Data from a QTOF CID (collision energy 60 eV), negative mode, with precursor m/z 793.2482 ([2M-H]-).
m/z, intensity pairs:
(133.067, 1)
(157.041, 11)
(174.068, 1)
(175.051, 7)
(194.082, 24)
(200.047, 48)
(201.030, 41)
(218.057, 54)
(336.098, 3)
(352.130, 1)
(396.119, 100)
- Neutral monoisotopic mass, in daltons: 397.1274
- PRECURSOR_FORMULA: C40H37N6O12-
- Major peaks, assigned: 396.119 C20H18N3O6-, 218.057 C10H8N3O3-, 201.030 C10H5N2O3-, 200.047 C10H6N3O2-, 194.082 C10H12NO3-
- Neutral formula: C20H19N3O6
- Substructure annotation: carboxylic acid; amide; methoxy; benzene ring; pyrimidine
- Report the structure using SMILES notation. COc1ccc(C(CC(=O)O)NC(=O)Cn2c(=O)[nH]c3ccccc3c2=O)cc1
- What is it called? 3-[2-(2,4-dioxo-1,2,3,4-tetrahydroquinazolin-3-yl)acetamido]-3-(4-methoxyphenyl)propanoic acid
